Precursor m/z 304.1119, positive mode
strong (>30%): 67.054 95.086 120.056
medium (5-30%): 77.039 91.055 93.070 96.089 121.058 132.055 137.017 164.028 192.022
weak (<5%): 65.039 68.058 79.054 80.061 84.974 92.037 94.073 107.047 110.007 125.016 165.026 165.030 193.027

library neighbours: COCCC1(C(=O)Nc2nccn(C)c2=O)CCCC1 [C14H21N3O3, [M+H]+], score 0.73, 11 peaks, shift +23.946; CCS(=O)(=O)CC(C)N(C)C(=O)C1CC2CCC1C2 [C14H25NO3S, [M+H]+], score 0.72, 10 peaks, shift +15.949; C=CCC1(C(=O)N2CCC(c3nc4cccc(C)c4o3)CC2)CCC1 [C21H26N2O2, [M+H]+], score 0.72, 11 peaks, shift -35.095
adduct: [M+H]+
formula: C15H17N3O2S
precursor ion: C15H18N3O2S+
smiles: Cn1cc(-c2nc(C(=O)OC3CC4CCC3C4)cs2)cn1
instrument: Bruker timsTOF Pro 2
collision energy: 60 eV
ccs: 175.9
